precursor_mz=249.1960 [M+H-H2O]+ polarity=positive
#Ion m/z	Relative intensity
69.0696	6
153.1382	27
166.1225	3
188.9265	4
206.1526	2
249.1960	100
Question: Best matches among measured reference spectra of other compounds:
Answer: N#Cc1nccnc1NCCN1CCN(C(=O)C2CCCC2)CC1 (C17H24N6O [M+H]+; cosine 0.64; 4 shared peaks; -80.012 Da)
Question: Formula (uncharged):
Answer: C15H26N2O2
Question: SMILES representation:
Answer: C(O)(CN1CCN(C(=O)C2CCCC2)CC1)C1CC1
Question: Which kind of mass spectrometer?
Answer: Orbitrap ID-X
Question: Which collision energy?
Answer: NCE 20
